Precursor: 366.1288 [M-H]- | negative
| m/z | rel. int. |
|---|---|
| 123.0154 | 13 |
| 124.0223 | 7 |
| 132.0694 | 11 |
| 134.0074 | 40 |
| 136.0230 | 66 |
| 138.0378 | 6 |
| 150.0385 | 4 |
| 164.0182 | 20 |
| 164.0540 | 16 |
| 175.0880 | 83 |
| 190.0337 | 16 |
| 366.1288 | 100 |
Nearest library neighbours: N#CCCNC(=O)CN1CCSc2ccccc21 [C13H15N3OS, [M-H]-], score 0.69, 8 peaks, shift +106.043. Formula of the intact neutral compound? C20H21N3O2S. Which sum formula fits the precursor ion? C20H20N3O2S-. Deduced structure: CC(=O)N1CCc2cc(NC(=O)CN3CCSc4ccccc43)ccc21. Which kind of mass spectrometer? Bruker timsTOF Pro 2. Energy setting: 20/40/60 eV combined. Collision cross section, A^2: 197.3.
